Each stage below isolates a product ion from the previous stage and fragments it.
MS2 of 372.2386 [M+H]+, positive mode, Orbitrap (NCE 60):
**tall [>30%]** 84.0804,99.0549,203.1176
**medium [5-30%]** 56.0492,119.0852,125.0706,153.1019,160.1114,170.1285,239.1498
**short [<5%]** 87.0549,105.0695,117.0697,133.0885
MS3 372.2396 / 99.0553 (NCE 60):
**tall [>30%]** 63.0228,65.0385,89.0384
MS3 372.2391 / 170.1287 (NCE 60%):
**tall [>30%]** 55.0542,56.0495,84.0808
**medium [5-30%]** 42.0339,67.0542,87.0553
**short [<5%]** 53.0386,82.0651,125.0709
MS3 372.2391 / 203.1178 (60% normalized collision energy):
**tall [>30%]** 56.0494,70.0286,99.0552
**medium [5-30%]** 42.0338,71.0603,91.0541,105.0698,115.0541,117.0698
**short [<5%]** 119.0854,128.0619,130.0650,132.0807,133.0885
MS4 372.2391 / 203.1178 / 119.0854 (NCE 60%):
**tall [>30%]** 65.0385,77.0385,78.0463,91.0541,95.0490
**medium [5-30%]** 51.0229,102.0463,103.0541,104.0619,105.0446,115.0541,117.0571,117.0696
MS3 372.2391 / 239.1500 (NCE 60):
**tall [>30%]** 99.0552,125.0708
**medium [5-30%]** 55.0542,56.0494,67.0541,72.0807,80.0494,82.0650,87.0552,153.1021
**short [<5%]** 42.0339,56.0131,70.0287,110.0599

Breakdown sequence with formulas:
C20H30N5O2+, minus C16H23N3O gives C4H7N2O+
C20H30N5O2+, minus C12H14N2O gives C8H16N3O+
C20H30N5O2+, minus C8H15N3O gives C12H15N2O+, minus C3H4N2O gives C9H11+
C20H30N5O2+, minus C9H11N gives C11H19N4O2+
Question: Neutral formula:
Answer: C20H29N5O2
Question: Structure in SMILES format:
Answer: C(CN1CCc2ccccc2C1)NC(=O)N1CCC(N2CCNC2=O)CC1
